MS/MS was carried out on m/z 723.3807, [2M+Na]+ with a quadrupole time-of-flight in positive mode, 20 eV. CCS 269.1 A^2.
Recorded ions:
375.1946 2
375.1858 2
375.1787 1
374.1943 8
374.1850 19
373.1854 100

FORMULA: C17H26N4O4
PRECURSOR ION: C34H52N8NaO8+
RDBE: 7
